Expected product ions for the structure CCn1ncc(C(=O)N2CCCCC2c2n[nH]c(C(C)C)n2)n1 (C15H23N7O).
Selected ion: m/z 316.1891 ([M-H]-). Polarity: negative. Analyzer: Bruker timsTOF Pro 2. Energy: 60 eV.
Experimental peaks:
m/z = 108.057 123.078 134.072 149.095 149.100 160.088 161.096 176.119
intensity = 5 4 5 13 3 100 12 12
label = - [C6H9N3-] - - - - - -
